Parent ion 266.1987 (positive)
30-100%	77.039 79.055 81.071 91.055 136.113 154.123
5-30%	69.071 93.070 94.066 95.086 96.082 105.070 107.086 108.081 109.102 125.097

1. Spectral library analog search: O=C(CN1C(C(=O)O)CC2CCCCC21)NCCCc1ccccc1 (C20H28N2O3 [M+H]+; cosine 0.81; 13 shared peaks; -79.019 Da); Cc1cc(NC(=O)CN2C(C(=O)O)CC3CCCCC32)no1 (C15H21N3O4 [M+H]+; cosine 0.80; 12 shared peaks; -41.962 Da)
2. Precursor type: [M+H]+
3. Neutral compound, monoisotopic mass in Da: 265.1903
4. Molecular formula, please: C13H23N5O
5. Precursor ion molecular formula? C13H24N5O+
6. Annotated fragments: 136.113 C9H14N+, 81.071 C6H9+, 79.055 C6H7+
7. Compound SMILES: CC(C)n1nnnc1CN1CCC(O)C12CCCC2
8. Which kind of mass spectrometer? Bruker timsTOF Pro 2
9. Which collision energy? 60 eV
